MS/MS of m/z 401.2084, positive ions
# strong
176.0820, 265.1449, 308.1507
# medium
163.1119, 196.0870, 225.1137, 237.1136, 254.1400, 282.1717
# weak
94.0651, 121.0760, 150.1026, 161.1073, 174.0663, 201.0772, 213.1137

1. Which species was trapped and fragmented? [M+H]+
2. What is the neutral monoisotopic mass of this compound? 400.2012
3. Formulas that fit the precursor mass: C23H24N6O (-0.1 ppm), C13H33N6O4PS (-2.6 ppm), C20H25FN6O2 (-2.9 ppm), C11H27F2N10O2P (-3.2 ppm), C19H32ClF3O3 (+4.8 ppm); 44 CHNOPSFCl formulas within 5 ppm
4. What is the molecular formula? C23H24N6O
5. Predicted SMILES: O=C(Nc1ccccc1)N1CCC(Nc2nc(-c3cccnc3)nc3c2CCC3)C1
6. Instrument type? Orbitrap ID-X
7. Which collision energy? NCE 60%
